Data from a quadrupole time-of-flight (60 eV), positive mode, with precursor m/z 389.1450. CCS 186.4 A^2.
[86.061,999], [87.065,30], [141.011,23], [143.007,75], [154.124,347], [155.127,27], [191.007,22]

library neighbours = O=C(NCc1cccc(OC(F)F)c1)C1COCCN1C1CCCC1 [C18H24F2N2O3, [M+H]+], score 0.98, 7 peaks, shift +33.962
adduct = [M+H]+
formula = C18H23ClF2N2O3
groups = amide, tertiary amine, benzene ring, morpholine, aryl chloride
smiles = O=C(NCc1cc(Cl)ccc1OC(F)F)C1COCCN1C1CCCC1
